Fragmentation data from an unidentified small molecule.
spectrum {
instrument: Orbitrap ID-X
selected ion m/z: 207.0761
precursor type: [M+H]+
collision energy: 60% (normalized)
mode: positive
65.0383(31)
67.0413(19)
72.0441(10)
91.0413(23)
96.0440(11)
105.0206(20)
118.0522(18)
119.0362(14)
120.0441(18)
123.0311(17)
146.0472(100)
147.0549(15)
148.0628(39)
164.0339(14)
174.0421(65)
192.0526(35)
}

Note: [M+H]+ assumed; M = 207.0761 - 1.0073 = 206.0688 Da.
Entry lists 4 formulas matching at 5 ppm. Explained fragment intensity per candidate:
C8H12F2N2S -0.5 ppm, 27%
C10H10N2O3 -1.5 ppm, 100%
C5H11ClN6O +2.6 ppm, 47%
C5H10F4N2O2 +4.8 ppm, 0%
The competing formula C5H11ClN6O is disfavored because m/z 91.0413, explained by C10H10N2O3 as C6H5N+, is not a subformula ion of it.
Consensus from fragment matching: C10H10N2O3 (-1.5 ppm error, RDBE 7).
Assign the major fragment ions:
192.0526 C9H8N2O3+, loss of a methyl radical (CH3)
174.0421 C9H6N2O2+, loss of CH5O
148.0628 C8H8N2O+, loss of C2H3O2
146.0472 C8H6N2O+, loss of C2H5O2
91.0413 C6H5N+, loss of C4H6NO3
Conclusion: 2-(Dimethylamino)-1,3-benzoxazole-7-carboxylic acid, C10H10N2O3, CN(C)c1nc2cccc(C(=O)O)c2o1.
